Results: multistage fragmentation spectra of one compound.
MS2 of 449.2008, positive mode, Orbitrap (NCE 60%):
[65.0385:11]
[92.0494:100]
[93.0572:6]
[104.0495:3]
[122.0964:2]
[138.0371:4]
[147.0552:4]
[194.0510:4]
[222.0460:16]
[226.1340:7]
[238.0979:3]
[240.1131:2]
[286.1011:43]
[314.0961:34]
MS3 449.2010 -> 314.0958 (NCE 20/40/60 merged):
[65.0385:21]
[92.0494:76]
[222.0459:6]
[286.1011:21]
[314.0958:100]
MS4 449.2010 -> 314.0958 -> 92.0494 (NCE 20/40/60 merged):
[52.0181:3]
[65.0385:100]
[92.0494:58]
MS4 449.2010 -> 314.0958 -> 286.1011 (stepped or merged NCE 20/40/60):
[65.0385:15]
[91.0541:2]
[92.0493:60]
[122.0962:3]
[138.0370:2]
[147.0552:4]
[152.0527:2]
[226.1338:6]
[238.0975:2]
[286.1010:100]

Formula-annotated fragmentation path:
C25H29N4O2S+ -(C9H13N)-> C16H16N3O2S+ -(C10H10N2O2S)-> C6H6N+
C25H29N4O2S+ -(C9H13N)-> C16H16N3O2S+ -(CO)-> C15H16N3OS+
1. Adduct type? [M+H]+
2. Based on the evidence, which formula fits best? C25H28N4O2S
3. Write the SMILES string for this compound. C1CCCc2c(SCC(=O)Nc3c(C)cc(C)cc3C)nc(=O)n(Cc3ccncc3)c21
